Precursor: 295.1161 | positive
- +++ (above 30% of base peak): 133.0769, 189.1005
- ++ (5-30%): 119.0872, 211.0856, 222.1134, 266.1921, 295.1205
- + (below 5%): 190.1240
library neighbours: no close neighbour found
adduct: [M+Na]+
formula: C14H16N4O2
precursor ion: C14H16N4NaO2+
fragments: 133.0769 C8H9N2+
smiles: Cc1nc(CN2CC(C)C(=O)Nc3ccccc32)no1
name: 3-methyl-5-[(5-methyl-1,2,4-oxadiazol-3-yl)methyl]-2,3,4,5-tetrahydro-1H-1,5-benzodiazepin-2-one
instrument: Bruker timsTOF Pro 2
collision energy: 20 eV
ccs: 170.6
